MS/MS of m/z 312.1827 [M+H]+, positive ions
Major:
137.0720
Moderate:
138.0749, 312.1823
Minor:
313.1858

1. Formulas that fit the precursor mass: C17H21N5O (+2.6 ppm), C16H25NO5 (+6.9 ppm), C15H31Cl2NO (-9.1 ppm); 20 CHNOPSFCl formulas within 10 ppm
2. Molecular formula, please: C17H21N5O
3. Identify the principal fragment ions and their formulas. 137.0720 C7H9N2O+
4. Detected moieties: amide, benzene ring, imidazole, pyrazole
5. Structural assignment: CCn1c(NC(=O)c2c(C)nn(C)c2C)nc2cc(C)ccc21
6. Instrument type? Bruker timsTOF Pro 2
7. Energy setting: stepped 20/40/60 eV
8. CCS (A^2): 175.8
